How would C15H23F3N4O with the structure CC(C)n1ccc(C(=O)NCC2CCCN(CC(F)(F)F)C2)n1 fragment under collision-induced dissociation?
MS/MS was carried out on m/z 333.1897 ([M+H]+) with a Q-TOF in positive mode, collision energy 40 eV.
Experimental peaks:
STRONG, over 30% | 137.071 / 95.024
MEDIUM, 5 to 30% | 180.100 / 126.053 / 139.087 / 112.037
WEAK, up to 5% | 97.040 / 178.085 / 333.190
